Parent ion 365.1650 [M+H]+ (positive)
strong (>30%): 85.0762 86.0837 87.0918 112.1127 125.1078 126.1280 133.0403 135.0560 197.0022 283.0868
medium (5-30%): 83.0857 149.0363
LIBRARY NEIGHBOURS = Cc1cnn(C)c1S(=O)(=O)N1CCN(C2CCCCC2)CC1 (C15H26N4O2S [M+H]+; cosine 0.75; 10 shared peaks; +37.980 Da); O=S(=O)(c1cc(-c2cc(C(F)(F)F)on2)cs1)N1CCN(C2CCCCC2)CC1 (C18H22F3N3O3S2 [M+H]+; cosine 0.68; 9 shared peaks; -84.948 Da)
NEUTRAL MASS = 364.1569
FORMULA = C17H24N4O3S
PRECURSOR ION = C17H25N4O3S+
GROUPS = tertiary amine; sulfonamide; benzene ring; piperazine; imidazole
SMILES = C1(N2CCN(S(=O)(=O)c3ccc4[nH]c(=O)[nH]c4c3)CC2)CCCCC1
INSTRUMENT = Bruker timsTOF Pro 2
COLLISION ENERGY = 40 eV
CCS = 189.6
